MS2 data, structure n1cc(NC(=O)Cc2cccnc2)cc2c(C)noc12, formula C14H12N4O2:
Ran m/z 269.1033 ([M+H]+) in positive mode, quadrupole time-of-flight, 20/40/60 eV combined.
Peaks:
92.0498 24 = C6H6N+ / 93.0577 54 = C6H7N+ / 120.0448 42 = C7H6NO+ / 150.0664 7 = C7H8N3O+ / 242.0932 4 / 269.1041 100 = C14H13N4O2+
CCS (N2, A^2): 173.5
